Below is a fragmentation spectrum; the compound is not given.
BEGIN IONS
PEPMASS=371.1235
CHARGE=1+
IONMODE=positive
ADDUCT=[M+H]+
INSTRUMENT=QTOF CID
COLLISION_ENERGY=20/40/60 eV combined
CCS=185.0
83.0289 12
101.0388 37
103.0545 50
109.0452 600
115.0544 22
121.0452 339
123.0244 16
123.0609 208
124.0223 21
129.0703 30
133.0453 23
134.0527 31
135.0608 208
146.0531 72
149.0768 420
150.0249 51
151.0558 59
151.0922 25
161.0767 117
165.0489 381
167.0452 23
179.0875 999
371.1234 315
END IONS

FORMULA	C20H19FN2O2S
SMILES	CN(C(=O)C1(c2ccc(F)cc2)CCOCC1)c1nc2ccccc2s1
